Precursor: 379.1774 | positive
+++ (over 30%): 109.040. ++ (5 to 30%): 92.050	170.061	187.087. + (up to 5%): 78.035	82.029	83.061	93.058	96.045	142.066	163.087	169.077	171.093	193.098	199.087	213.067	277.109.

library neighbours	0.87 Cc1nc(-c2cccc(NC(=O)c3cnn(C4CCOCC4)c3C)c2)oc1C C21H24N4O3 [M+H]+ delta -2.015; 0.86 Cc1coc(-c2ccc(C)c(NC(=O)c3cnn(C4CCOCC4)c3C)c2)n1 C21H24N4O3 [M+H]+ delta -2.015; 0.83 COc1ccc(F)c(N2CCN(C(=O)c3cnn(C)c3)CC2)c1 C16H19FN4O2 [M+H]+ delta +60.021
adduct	[M+H]+
formula	C21H22N4O3
precursor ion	C21H23N4O3+
smiles	Cc1c(C(=O)Nc2cccc(Oc3ccccn3)c2)cnn1C1CCOCC1
instrument	Bruker timsTOF Pro 2
collision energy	60 eV
ccs	197.4
